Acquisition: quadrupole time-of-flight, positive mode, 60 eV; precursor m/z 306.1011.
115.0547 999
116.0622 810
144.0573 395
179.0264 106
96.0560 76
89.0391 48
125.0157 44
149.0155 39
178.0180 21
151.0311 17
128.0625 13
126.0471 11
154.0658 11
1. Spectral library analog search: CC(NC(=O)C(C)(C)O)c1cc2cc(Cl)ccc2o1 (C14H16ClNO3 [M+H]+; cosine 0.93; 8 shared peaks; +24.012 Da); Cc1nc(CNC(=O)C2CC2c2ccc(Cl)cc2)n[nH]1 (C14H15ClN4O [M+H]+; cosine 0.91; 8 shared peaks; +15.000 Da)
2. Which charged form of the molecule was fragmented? [M+H]+
3. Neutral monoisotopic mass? 305.0931
4. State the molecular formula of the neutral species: C15H16ClN3O2
5. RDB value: 9
6. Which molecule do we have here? 2-(4-{[(6-chloro-2H-chromen-3-yl)methyl]amino}-1H-pyrazol-1-yl)ethan-1-ol
7. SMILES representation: OCCn1cc(NCC2=Cc3cc(Cl)ccc3OC2)cn1
